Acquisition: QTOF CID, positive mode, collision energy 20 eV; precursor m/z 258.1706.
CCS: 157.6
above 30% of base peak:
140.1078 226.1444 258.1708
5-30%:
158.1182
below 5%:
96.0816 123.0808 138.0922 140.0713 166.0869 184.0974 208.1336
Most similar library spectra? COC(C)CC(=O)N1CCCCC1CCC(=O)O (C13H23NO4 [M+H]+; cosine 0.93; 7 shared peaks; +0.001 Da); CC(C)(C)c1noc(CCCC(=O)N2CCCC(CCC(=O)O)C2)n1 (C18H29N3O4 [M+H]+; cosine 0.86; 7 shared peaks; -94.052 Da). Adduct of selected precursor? [M+H]+. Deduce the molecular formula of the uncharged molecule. C13H23NO4. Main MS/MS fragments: 226.1444 C12H20NO3+, 166.0869 C9H12NO2+, 158.1182 C8H16NO2+, 140.1078 C8H14NO+, 138.0922 C8H12NO+, 96.0816 C6H10N+. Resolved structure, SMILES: COC(C)CC(=O)N1CCCC(CCC(=O)O)C1. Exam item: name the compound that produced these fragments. 3-[1-(3-methoxybutanoyl)piperidin-3-yl]propanoic acid.
